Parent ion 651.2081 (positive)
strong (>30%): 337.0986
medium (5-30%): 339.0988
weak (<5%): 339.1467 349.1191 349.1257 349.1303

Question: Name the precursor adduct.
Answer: [2M+Na]+
Question: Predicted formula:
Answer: C17H18N2O2S
Question: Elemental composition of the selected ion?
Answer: C34H36N4NaO4S2+
Question: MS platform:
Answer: Bruker timsTOF Pro 2
Question: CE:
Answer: 20 eV
Question: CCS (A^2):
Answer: 246.9
